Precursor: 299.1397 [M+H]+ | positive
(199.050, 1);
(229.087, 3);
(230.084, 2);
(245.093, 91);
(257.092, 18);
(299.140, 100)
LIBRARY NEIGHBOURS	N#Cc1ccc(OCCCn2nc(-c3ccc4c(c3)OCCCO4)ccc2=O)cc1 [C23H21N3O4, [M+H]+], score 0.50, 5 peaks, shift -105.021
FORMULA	C17H18N2O3
GROUPS	benzene ring
NAME	2-(cyclopropylmethyl)-6-(3,4-dihydro-2H-1,5-benzodioxepin-7-yl)-2,3-dihydropyridazin-3-one
SMILES	O=c1ccc(-c2ccc3c(c2)OCCCO3)nn1CC1CC1
INSTRUMENT	Bruker timsTOF Pro 2
COLLISION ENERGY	20 eV
CCS	174.0
